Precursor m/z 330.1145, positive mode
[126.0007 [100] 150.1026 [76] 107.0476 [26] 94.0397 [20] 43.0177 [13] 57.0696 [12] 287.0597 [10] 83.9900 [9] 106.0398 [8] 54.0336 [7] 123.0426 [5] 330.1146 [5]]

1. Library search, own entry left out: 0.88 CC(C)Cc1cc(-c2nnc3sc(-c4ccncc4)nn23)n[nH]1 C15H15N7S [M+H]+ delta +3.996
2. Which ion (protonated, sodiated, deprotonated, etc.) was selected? [M+H]+
3. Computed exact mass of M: 329.1059
4. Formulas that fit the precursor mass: C11H13F6N5 (-0.9 ppm), C10H18ClF2N5O3 (+1.8 ppm), C14H15N7OS (+4.1 ppm), C16H13F2N5O (-4.8 ppm), C10H21ClFN5O2S (-4.9 ppm); 31 CHNOPSFCl formulas within 5 ppm
5. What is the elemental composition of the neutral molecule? C14H15N7OS
6. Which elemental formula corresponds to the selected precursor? C14H16N7OS+
7. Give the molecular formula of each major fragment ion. 287.0597 C11H9N7OS+, 57.0696 C4H9+, 54.0336 C3H4N+
8. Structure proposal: Cc1cc(-c2nn3c(-c4cc(CC(C)C)[nH]n4)nnc3s2)no1
9. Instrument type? Orbitrap ID-X
10. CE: NCE 60
